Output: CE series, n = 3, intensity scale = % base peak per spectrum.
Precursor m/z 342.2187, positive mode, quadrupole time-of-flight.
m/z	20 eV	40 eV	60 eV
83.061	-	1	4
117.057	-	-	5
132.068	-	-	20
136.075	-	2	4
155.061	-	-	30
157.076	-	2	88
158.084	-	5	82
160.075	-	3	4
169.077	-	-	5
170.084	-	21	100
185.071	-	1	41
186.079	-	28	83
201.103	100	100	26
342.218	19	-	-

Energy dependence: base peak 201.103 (C12H13N2O+) at low CE -> 170.084 (C11H10N2+) at high CE.
ADDUCT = [M+H]+
FRAGMENTS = 201.103 C12H13N2O+, 186.079 C11H10N2O+, 185.071 C11H9N2O+, 170.084 C11H10N2+, 158.084 C10H10N2+, 157.076 C10H9N2+, 155.061 C10H7N2+
FORMULA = C20H27N3O2
NAME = N-[(4-methoxyphenyl)(1-methyl-1H-imidazol-2-yl)methyl]cycloheptanecarboxamide
SMILES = C1CCCCC(C(=O)NC(c2ccc(OC)cc2)c2nccn2C)C1
